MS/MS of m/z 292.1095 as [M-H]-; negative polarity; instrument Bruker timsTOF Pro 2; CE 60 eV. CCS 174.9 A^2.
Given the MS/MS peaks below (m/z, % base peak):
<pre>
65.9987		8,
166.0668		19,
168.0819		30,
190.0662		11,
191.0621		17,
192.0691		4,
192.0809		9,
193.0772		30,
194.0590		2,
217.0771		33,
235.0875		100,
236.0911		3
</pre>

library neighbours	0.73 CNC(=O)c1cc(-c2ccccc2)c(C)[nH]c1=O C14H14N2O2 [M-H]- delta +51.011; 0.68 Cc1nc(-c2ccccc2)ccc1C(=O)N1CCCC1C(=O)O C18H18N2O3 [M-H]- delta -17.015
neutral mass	293.1164
formula	C17H15N3O2
fragments	235.0875 C15H11N2O-; 217.0771 C15H9N2-; 193.0772 C13H9N2-
smiles	CNC(=O)Cc1nc2ccc(-c3ccccc3)cc2c(=O)[nH]1
